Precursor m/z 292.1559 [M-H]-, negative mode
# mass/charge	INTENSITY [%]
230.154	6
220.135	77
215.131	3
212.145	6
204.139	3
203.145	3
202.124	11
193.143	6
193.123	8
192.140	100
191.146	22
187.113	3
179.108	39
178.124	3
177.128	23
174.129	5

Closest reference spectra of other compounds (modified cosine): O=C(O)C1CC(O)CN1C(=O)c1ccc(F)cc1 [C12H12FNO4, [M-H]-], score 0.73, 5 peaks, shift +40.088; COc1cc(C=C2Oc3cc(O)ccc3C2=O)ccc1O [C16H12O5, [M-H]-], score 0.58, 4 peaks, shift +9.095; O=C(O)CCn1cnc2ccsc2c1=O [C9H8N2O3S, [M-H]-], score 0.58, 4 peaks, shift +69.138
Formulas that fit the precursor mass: C16H23NO4 (+1.6 ppm), C13H24FNO5 (-2.3 ppm), C17H19N5 (-3.0 ppm); 15 CHNOPSFCl formulas within 10 ppm
Based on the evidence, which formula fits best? C16H23NO4
Looking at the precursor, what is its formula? C16H22NO4-
Assign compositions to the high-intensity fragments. 220.135 C13H18NO2-; 192.140 C12H18NO-; 177.128 C12H17O-
Which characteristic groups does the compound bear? carboxylic acid, amide, alcohol, pyrrolidine
Structure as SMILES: O=C(O)C1CC(O)CN1C(=O)C12CC3CC(CC(C3)C1)C2
MS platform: Bruker timsTOF Pro 2
Which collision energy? 60 eV
CCS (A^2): 171.5
